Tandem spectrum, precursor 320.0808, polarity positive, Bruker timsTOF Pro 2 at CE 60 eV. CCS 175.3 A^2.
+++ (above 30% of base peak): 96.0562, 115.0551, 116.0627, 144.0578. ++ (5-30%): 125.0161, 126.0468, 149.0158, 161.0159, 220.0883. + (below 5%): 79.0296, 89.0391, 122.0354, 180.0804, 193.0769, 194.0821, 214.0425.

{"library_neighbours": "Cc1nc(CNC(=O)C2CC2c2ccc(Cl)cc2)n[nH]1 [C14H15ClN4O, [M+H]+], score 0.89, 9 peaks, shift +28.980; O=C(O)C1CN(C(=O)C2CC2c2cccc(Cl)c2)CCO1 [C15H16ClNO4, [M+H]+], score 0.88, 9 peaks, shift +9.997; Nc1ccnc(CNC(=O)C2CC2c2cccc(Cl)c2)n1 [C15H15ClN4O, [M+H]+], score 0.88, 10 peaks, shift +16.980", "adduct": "[M+H]+", "neutral_mass": "319.0724", "formula": "C15H14ClN3O3", "rdbe": "10", "smiles": "O=C(O)Cn1ccc(NC(=O)C2CC2c2ccccc2Cl)n1", "name": "2-{3-[2-(2-chlorophenyl)cyclopropaneamido]-1H-pyrazol-1-yl}acetic acid"}
